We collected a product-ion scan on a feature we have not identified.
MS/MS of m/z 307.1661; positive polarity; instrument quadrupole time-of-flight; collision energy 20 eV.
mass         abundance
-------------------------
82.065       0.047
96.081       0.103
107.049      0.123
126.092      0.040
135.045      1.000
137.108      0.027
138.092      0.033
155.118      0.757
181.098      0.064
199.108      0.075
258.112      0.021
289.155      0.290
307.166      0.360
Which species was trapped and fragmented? [M+H]+
Neutral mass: 306.1580
Main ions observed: 289.155 C16H21N2O3+; 155.118 C8H15N2O+; 135.045 C8H7O2+; 107.049 C7H7O+; 96.081 C6H10N+
So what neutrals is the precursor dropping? H2O (water) to 289.155
Molecular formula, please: C16H22N2O4
RDBE: 7
What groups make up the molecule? amide, alcohol, piperidine, furan
SMILES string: CNC(=O)CC1(O)CCCN(C(=O)c2ccoc2C2CC2)C1
